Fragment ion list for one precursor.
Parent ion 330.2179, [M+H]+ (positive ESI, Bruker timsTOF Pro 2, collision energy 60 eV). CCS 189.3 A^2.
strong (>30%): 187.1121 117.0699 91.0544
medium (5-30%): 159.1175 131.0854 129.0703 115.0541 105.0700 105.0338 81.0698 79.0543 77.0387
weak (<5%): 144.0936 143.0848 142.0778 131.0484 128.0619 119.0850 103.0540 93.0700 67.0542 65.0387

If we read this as [M+H]+, the neutral should be 330.2179 - 1.0073 = 329.2106 Da.
Of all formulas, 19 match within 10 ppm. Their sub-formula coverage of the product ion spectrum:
C19H27N3O2 +0.9 ppm, 100%
C14H28ClN7 +3.5 ppm, 75%
C12H24FN9O +5.6 ppm, 94%
C17H26F3N3 +8.3 ppm, 64%
C15H23N9 +9.1 ppm, 94%
C19H27N3O2 accounts for the largest share of fragment intensity and is selected (+0.9 ppm, RDBE 8).
Explaining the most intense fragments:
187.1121 C13H15O+, loss of C6H13N3O
131.0854 C10H11+, loss of C9H17N3O2
117.0699 C9H9+, loss of C10H19N3O2
115.0541 C9H7+, loss of C10H21N3O2
105.0700 C8H9+, loss of C11H19N3O2
105.0338 C7H5O+, loss of C12H23N3O; benzoyl
91.0544 C7H7+, loss of C12H21N3O2; benzyl/tropylium
79.0543 C6H7+, loss of C13H21N3O2
77.0387 C6H5+, loss of C13H23N3O2; phenyl
Matched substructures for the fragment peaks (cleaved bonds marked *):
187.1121 *C(=O)c1ccc(C2CCCCC2)cc1
105.0338 *C(=O)c1ccc(*)cc1
79.0543 *c1ccc(*)cc1
77.0387 *c1ccc(*)cc1
Everything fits NC(=O)N1CCC(NC(=O)c2ccc(C3CCCCC3)cc2)CC1, a C19H27N3O2 molecule.
